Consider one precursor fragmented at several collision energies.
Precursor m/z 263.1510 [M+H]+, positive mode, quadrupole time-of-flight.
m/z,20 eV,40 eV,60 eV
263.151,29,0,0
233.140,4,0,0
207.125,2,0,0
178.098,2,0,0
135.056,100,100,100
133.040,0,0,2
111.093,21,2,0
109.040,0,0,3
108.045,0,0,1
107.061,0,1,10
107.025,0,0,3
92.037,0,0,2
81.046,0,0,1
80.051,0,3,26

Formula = C13H18N4O2
Smiles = C1Cc2c(C(=O)N3CCN(C(=O)CC)C3)cnn2C1
